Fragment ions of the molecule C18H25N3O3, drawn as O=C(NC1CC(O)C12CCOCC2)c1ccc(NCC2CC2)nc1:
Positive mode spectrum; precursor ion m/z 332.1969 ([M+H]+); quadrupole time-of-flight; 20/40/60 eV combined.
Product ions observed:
93.044	3 C5H5N2+
95.062	2 C5H7N2+
106.052	2
121.040	32 C6H5N2O+
121.075	3 C7H9N2+
124.051	5
126.103	32
133.040	7 C7H5N2O+
139.087	11
152.083	39 C7H10N3O+
168.139	3
175.088	100 C10H11N2O+
185.166	9
194.131	4 C10H16N3O+
211.144	69
332.200	8 C18H26N3O3+
Collision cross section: 215.5
